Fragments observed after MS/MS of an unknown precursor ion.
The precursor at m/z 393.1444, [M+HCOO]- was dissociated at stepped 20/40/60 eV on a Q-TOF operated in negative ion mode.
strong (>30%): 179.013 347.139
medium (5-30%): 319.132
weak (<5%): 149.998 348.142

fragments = 347.139 C16H20ClN6O-; 179.013 C7H4ClN4-
formula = C16H21ClN6O
groups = amide; tertiary amine; benzene ring; piperidine; aryl chloride
smiles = CC1CCCCN1CCNC(=O)c1ccc(-n2cnnn2)cc1Cl
